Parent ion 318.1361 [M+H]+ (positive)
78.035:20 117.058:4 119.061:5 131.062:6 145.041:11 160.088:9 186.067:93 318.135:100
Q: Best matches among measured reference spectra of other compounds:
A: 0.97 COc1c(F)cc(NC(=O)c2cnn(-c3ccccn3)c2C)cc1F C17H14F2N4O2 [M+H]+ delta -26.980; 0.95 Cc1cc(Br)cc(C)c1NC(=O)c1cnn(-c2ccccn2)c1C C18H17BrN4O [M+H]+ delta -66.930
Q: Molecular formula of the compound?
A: C18H15N5O
Q: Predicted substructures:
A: amide; nitrile; benzene ring; pyridine; pyrazole
Q: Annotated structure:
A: Cc1c(C#N)cccc1NC(=O)c1cnn(-c2ccccn2)c1C
Q: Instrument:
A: Bruker timsTOF Pro 2
Q: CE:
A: 20/40/60 eV combined
Q: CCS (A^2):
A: 182.3
